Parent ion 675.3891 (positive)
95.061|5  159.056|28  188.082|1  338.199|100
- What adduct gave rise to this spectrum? [2M+H]+
- Formula: C19H23N5O
- Sum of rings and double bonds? 11
- Inferred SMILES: n1cn(C)c2ccc(C(=O)N3CC(c4cnn(C)c4)C(C)(C)C3)cc12
- Instrument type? Bruker timsTOF Pro 2
- CE: 60 eV
- Collision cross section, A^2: 268.2
